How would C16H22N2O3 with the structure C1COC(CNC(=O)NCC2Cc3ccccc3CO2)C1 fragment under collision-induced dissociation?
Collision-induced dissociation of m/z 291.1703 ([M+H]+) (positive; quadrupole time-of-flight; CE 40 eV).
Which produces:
m/z 67.0541 intensité 12, m/z 84.0809 intensité 19, m/z 85.0649 intensité 81, m/z 91.0541 intensité 10, m/z 102.0917 intensité 61, m/z 105.0705 intensité 67, m/z 117.0706 intensité 100, m/z 119.0863 intensité 37, m/z 129.0702 intensité 60, m/z 146.0972 intensité 95, m/z 147.0807 intensité 13, m/z 164.1081 intensité 23
CCS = 168.8
